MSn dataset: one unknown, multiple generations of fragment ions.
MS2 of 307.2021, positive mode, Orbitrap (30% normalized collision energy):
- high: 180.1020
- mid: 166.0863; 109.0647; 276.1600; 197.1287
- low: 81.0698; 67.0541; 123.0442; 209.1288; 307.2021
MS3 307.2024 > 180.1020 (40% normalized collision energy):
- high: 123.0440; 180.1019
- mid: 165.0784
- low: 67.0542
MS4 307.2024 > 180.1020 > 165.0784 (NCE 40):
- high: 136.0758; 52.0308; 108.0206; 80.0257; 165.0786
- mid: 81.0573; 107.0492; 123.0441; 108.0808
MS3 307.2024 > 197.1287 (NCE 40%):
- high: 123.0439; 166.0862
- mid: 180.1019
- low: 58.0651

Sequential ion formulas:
C17H27N2O3+ -(C7H13NO)-> C10H14NO2+ -(CH3)-> C9H11NO2+
C17H27N2O3+ -(C7H10O)-> C10H17N2O2+
Which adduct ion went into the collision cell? [M+H]+
Which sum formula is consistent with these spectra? C17H26N2O3
Structure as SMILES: CCc1ccc(C(=O)N2CCN(C)C3(CCOCC3)CC2)o1
